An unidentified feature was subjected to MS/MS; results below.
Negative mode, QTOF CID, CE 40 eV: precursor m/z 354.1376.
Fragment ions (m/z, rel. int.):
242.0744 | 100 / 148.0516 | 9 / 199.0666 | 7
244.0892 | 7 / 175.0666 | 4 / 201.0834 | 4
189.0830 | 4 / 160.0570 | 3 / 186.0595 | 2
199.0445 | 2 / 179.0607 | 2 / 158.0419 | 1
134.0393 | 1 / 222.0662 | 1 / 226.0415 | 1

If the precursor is [M-H]-, then M = 354.1376 + 1.0073 = 355.1449 Da.
Mass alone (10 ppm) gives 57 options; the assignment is C18H18FN5O2, error +1.2 ppm, RDBE 12.
Main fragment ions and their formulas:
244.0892 C13H11FN3O-, loss of C5H6N2O
201.0834 C12H10FN2-, loss of C6H7N3O2
199.0666 C12H8FN2-, loss of C6H9N3O2
189.0830 C11H10FN2-, loss of C7H7N3O2
175.0666 C10H8FN2-, loss of C8H9N3O2
160.0570 C10H7FN-, loss of C8H10N4O2
148.0516 C7H6N3O-, loss of C11H11FN2O
The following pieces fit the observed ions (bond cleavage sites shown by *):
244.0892 *CNC(=O)c1c(C)nn(-c2ccc(F)cc2)c1C
189.0830 *c1c(C)nn(-c2ccc(F)cc2)c1C
148.0516 *CNC(=O)c1c(C)nn(*)c1C
The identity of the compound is Cc1nn(-c2ccc(F)cc2)c(C)c1C(=O)NCc1nc(C2CC2)no1, formula C18H18FN5O2.
